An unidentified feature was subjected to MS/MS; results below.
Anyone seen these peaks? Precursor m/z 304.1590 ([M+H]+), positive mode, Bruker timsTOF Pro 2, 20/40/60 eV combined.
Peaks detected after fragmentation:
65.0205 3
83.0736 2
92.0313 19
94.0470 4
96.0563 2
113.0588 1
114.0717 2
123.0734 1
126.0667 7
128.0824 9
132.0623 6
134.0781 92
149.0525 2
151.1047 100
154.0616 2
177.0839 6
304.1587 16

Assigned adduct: [M+H]+. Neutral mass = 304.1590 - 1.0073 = 303.1517 Da.
Elemental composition C12H19F2N5O2 (+3.4 ppm, RDBE 5), picked from 20 formulas within 10 ppm.
The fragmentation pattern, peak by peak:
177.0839 C7H11F2N2O+, loss of C5H9N3O
151.1047 C6H13F2N2+, loss of C6H7N3O2
134.0781 C6H10F2N+, loss of C6H10N4O2
132.0623 C6H8F2N+, loss of C6H12N4O2
128.0824 C5H10N3O+, loss of C7H10F2N2O
126.0667 C5H8N3O+, loss of C7H12F2N2O
92.0313 C3H4F2N+, loss of C9H16N4O2
Structural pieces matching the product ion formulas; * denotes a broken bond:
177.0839 *C(=O)NC1CCN(CC(F)F)C1
151.1047 *NC1CCN(CC(F)F)C1
134.0781 *C1CCN(CC(F)F)C1
132.0623 *C1CCN(CC(F)F)C1
Verdict: n1(C)cc(NC(=O)NC2CCN(CC(F)F)C2)c(OC)n1 (formula C12H19F2N5O2).
